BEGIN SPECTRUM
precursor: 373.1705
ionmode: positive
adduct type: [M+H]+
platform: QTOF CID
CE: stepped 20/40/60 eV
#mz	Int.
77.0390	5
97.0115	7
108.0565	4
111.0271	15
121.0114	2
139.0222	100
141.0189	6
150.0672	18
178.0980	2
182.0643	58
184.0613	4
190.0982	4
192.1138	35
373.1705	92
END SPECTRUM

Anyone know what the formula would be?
C19H24N4O2S
Write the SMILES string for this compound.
C(=O)(c1sccc1CC)N1CCOC(c2ccnc(N3CCCC3)n2)C1
What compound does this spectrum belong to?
4-(3-ethylthiophene-2-carbonyl)-2-[2-(pyrrolidin-1-yl)pyrimidin-4-yl]morpholine
